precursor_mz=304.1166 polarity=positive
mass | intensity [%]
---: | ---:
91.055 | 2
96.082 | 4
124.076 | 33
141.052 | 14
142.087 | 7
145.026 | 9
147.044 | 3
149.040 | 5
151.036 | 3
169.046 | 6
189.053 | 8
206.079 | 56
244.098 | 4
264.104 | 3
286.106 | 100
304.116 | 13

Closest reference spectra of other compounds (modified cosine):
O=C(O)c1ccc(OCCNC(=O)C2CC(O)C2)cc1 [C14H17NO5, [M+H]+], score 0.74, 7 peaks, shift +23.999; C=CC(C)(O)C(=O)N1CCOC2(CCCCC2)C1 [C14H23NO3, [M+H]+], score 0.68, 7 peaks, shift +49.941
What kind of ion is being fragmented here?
[M+H]+
Formula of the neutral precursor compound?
C14H16F3NO3
Product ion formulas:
286.106 C14H15F3NO2+, 206.079 C9H11F3NO+, 189.053 C9H8F3O+, 145.026 C7H4F3+, 142.087 C7H12NO2+
Which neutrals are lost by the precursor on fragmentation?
H2O (water) to 286.106
What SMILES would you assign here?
O=C(NCCOc1cccc(C(F)(F)F)c1)C1(O)CCC1
MS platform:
Bruker timsTOF Pro 2
Which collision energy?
20/40/60 eV combined
CCS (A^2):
170.6
